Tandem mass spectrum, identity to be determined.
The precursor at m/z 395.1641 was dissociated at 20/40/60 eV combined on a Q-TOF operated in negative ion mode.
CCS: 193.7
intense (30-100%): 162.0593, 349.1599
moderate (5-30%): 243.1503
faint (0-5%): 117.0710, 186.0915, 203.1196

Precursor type [M+HCOO]-; M(neutral) = 395.1641 - 44.9982 = 350.1659 Da.
Formula: C18H26N2O3S, -1.5 ppm, RDBE 7 (one of 56 candidates at 10 ppm).
Observed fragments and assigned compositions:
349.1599 C18H25N2O3S-, loss of formic acid from the adduct (CH2O2)
243.1503 C15H19N2O-, loss of C4H8O4S
186.0915 C12H12NO-, loss of C7H15NO4S
162.0593 C6H12NO2S-, loss of C13H15NO3
Result: N-[1-(3-cyclopropylphenyl)ethyl]-2,6-dimethyl-1,1-dioxo-1lambda6-thiomorpholine-4-carboxamide | C18H26N2O3S | N1(C(=O)NC(C)c2cccc(C3CC3)c2)CC(C)S(=O)(=O)C(C)C1
